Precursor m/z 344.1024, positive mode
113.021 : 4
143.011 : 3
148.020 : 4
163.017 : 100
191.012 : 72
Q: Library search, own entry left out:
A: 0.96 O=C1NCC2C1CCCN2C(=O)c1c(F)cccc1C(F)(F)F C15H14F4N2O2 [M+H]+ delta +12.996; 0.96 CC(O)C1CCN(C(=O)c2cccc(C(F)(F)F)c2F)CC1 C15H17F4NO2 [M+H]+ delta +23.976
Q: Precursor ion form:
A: [M+H]+
Q: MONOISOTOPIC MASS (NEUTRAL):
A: 343.0944
Q: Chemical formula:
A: C15H13F4N3O2
Q: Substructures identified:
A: amide, benzene ring, pyrrolidine, trifluoromethyl, aryl fluoride
Q: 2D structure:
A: Cc1noc(C2CCN(C(=O)c3c(F)cccc3C(F)(F)F)C2)n1
Q: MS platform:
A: Bruker timsTOF Pro 2
Q: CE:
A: 60 eV
Q: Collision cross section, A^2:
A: 163.6
